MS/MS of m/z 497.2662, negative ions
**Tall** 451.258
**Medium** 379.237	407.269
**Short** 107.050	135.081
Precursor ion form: [M+HCOO]-. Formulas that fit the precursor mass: C27H36N2O4 (+1.1 ppm), C19H37F5N2O4 (+1.4 ppm), C20H38F6N2S (+4.4 ppm); 43 CHNOPSFCl formulas within 5 ppm. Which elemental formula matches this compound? C27H36N2O4. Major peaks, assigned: 451.258 C27H35N2O4-; 407.269 C26H35N2O2-; 379.237 C24H31N2O2-; 135.081 C9H11O-. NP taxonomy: Terpenoids > Diterpenoids. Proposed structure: CCOc1cc(CC(=O)NC(CC(C)C)c2ccccc2N2CCCCC2)ccc1C(=O)O. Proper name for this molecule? Repaglinide. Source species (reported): Salvia regla. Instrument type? Orbitrap ID-X. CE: 15% (normalized).
